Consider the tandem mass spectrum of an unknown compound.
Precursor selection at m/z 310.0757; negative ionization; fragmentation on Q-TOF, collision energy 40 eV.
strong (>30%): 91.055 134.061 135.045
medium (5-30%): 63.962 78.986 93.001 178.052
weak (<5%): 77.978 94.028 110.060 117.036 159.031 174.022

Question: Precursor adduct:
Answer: [M-H]-
Question: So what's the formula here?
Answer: C14H17NO5S
Question: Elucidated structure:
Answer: O=C(Cc1cccc(C(=O)O)c1)NC1CCCS(=O)(=O)C1
Question: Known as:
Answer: 3-{[(1,1-dioxo-1lambda6-thian-3-yl)carbamoyl]methyl}benzoic acid
